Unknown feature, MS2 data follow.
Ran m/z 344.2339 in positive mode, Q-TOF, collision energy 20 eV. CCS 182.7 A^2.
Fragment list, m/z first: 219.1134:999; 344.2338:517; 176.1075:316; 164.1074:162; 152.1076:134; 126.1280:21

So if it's [M+H]+, the molecule itself is 344.2339 - 1.0073 = 343.2266 Da.
Even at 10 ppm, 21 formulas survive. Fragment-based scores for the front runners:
C13H29N9S -0.1 ppm, 62%
C11H31FN7O2P +1.6 ppm, 62%
C20H29N3O2 +1.9 ppm, 100%
C10H27F2N9O2 +3.0 ppm, 82%
C13H26FN9O +6.4 ppm, 39%
Of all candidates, C20H29N3O2 explains the product ions best (+1.9 ppm, RDBE 8).
Which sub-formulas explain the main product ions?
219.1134 C12H15N2O2+, loss of C8H15N
176.1075 C11H14NO+, loss of C9H16N2O
164.1074 C10H14NO+, loss of C10H16N2O
152.1076 C9H14NO+, loss of C11H16N2O
Portions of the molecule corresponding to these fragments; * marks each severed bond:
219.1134 *C(=O)NCc1ccccc1N1CCOCC1
176.1075 *Cc1ccccc1N1CCOCC1
164.1074 *c1ccccc1N1CCOCC1
152.1076 *C(=O)N(C1CCCC1)C1CC1
Note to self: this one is O=C(NCc1ccccc1N1CCOCC1)N(C1CCCC1)C1CC1, C20H29N3O2.
